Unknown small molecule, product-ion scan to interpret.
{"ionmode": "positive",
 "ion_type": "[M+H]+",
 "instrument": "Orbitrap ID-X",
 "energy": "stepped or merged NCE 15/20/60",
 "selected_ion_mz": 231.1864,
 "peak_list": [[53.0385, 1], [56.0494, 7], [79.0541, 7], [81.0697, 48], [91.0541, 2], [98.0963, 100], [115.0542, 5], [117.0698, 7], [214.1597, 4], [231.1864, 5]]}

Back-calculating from [M+H]+, 231.1864 - 1.0073 yields a neutral mass of 230.1791 Da.
There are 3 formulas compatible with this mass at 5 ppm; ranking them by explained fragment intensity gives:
C15H22N2 +3.6 ppm, 100%
C12H23FN2O -1.4 ppm, 85%
C14H27Cl -4.4 ppm, 0%
Chosen: C15H22N2. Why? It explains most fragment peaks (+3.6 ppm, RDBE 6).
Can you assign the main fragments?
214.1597 C15H20N+, loss of ammonia (H3N)
117.0698 C9H9+, loss of C6H14N2
115.0542 C9H7+, loss of C6H16N2
98.0963 C6H12N+, loss of C9H11N
81.0697 C6H9+, loss of C9H14N2
79.0541 C6H7+, loss of C9H16N2
56.0494 C3H6N+, loss of C12H17N
Top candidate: Iadademstat, C15H22N2, SMILES C1CC(N)CCC1NC1CC1c1ccccc1
